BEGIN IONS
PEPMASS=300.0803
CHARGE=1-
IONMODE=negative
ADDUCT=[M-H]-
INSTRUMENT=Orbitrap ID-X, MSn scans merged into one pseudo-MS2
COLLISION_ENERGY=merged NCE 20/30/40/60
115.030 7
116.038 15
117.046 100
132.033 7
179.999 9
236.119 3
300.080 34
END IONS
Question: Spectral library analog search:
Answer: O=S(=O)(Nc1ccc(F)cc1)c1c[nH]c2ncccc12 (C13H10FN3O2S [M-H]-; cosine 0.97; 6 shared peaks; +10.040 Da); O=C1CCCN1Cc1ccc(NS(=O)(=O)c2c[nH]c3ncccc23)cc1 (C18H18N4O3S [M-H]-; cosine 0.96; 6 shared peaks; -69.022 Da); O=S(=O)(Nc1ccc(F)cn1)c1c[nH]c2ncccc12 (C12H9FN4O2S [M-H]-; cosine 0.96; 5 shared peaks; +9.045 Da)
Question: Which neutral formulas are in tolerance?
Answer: C10H15F4N3OS (+1.3 ppm), C8H18ClFN5O2P (+1.7 ppm), C15H15N3O2S (-3.1 ppm), C7H17ClFN7OS (-4.0 ppm); 22 CHNOPSFCl formulas within 5 ppm
Question: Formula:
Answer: C15H15N3O2S
Question: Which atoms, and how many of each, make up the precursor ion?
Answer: C15H14N3O2S-
Question: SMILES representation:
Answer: CCc1cccc(NS(=O)(=O)c2c[nH]c3ncccc23)c1
